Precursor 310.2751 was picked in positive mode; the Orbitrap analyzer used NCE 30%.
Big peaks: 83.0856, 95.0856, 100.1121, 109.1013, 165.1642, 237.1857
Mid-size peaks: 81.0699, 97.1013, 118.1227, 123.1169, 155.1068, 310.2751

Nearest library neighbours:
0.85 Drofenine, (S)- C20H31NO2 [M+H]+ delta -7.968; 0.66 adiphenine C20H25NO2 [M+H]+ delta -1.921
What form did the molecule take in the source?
[M+H]+
Formulas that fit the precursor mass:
C19H35NO2 (+3.4 ppm)
What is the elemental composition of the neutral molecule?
C19H35NO2
Major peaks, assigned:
165.1642 C12H21+, 109.1013 C8H13+, 100.1121 C6H14N+
Rings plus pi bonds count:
3
Into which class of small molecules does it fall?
Carboxylic acids and derivatives / Carboxylic acid derivatives
Anyone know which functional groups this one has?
ester, tertiary amine
Annotated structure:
CCN(CC)CCOC(=O)C1(C2CCCCC2)CCCCC1
Common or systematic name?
dicyclomine
